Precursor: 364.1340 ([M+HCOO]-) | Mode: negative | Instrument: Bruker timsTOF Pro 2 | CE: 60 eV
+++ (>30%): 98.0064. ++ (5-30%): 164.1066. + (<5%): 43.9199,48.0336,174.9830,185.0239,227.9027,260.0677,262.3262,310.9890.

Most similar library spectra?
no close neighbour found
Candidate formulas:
C16H21N3O2S (+1.1 ppm), C11H21F4N3OS (+5.2 ppm), C13H20ClF2N5 (-5.4 ppm), C9H18FN9OS (+5.9 ppm), C10H23F2N3O4S (-6.1 ppm); 40 CHNOPSFCl formulas within 10 ppm
MolecularFormula:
C16H21N3O2S
Give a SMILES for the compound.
Cc1csc(CNC(=O)NC(C)CCc2ccc(O)cc2)n1
Identified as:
1-[4-(4-hydroxyphenyl)butan-2-yl]-3-[(4-methyl-1,3-thiazol-2-yl)methyl]urea
